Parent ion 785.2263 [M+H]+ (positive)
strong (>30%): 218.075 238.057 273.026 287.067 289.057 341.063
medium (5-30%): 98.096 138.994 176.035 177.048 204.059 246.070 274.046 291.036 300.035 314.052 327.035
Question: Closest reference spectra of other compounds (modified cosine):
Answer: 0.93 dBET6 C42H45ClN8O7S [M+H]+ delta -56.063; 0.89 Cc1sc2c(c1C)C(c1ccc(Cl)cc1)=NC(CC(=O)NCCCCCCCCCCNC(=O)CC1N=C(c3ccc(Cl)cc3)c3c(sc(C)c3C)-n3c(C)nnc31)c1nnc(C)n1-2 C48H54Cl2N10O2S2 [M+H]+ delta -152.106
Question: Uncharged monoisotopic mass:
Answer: 784.2194
Question: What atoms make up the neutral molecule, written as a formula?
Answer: C38H37ClN8O7S
Question: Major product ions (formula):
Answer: 274.046 C12H8N3O5+, 246.070 C12H12N3OS+, 218.075 C11H12N3S+, 204.059 C10H10N3S+, 177.048 C9H9N2S+, 98.096 C6H12N+
Question: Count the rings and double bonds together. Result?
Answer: 24
Question: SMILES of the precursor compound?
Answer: Cc1sc2c(c1C)C(c1ccc(Cl)cc1)=NC(CC(=O)NCCCCNC(=O)COc1cccc3c1C(=O)N(C1CCC(=O)NC1=O)C3=O)c1nnc(C)n1-2
Question: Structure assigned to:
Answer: dBET1
Question: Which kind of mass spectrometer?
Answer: Orbitrap ID-X
Question: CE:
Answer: 60% (normalized)
